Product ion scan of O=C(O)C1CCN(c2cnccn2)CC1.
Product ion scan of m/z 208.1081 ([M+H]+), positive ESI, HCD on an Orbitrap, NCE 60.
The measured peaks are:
(54.034, 44)
(55.054, 4)
(67.054, 3)
(69.044, 5)
(80.049, 3)
(81.044, 100)
(82.065, 71)
(96.055, 4)
(97.039, 4)
(108.055, 9)
(128.070, 7)
(134.071, 3)
